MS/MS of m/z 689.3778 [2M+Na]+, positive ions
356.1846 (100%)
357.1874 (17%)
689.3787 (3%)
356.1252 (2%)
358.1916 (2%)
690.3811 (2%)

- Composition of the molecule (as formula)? C19H27NO4
- Instrument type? Bruker timsTOF Pro 2
- CE: 20 eV
- CCS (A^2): 260.6
